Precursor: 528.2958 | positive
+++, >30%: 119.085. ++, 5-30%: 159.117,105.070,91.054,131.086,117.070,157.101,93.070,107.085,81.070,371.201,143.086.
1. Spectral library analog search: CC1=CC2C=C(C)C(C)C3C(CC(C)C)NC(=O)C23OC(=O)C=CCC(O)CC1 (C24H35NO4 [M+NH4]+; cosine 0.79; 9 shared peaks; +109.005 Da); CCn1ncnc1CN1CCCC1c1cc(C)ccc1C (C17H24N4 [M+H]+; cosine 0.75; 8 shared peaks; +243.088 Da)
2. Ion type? [M+NH4]+
3. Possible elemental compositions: C26H43ClN4S2 (+0.4 ppm), C30H38O7 (+0.4 ppm), C26H46Cl2FO2P (+4.6 ppm); 112 CHNOPSFCl formulas within 5 ppm
4. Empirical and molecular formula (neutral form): C30H38O7
5. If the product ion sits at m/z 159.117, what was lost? C18H27NO7
6. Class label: Lipids and lipid-like molecules / Prenol lipids
7. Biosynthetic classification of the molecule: Terpenoids > Sesquiterpenoids
8. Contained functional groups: lactone; ketone; alcohol
9. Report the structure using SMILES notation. C=C1C(=O)OC2CC(C)C3(O)C=C(C(C)=O)C4(CC3CC12)C(=O)OC1CC(C)C(CCC(C)=O)=CCC14
10. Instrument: Orbitrap ID-X
11. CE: NCE 60
